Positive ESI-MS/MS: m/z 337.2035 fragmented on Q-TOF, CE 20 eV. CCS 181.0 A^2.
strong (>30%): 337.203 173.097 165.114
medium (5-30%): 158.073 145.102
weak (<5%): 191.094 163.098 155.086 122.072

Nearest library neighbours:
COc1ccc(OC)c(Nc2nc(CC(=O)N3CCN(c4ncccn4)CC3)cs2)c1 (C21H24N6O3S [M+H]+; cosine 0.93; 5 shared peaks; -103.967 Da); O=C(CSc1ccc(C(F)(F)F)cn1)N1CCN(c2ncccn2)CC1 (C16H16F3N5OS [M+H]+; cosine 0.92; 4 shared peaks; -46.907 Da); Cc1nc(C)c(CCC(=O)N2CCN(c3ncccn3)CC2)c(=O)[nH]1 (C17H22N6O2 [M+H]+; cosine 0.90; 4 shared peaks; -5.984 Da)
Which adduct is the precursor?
[M+H]+
Formulas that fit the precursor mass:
C17H33FOS2 (+1.6 ppm), C20H24N4O (+3.6 ppm), C17H30F2O2S (+8.2 ppm); 24 CHNOPSFCl formulas within 10 ppm
Formula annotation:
C20H24N4O
IHD?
11
Which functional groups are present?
amide; benzene ring; piperazine
2D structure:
n1ccnc(N2CCN(C(=O)C3CC3c3ccc(C)c(C)c3)CC2)c1
